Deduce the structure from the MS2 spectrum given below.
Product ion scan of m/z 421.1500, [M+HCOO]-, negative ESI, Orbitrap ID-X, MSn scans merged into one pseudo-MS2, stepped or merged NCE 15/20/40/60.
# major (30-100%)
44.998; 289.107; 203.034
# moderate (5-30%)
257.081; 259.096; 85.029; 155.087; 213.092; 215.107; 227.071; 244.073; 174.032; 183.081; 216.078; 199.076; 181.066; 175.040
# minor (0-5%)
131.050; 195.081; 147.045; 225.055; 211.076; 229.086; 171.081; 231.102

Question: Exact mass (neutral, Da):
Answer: 376.1522
Question: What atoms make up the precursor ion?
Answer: C21H25O9-
Question: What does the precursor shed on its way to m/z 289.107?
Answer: C5H8O4
Question: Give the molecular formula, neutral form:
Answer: C20H24O7
Question: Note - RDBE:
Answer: 9
Question: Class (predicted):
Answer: Prenol lipids / Terpene lactones
Question: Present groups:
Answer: ester; lactone; aldehyde; alcohol; methoxy
Question: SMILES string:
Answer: O=CC1=CCCC(CO)=CC2OC(=O)C(=C)C2C(OC)C1OC(=O)C(=C)C
